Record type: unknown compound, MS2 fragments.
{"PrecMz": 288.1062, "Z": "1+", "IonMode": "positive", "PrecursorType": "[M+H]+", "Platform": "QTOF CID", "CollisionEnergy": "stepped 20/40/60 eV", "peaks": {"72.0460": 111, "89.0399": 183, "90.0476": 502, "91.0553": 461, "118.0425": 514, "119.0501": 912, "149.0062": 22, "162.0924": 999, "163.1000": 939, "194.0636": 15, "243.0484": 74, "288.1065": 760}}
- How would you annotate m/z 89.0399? C7H5+
- What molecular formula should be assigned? C16H17NO2S
- How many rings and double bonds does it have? 9
- Which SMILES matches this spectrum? CN(C)C(=O)c1cccc(CSc2ccc(O)cc2)c1
- Name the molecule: 3-{[(4-hydroxyphenyl)sulfanyl]methyl}-N,N-dimethylbenzamide
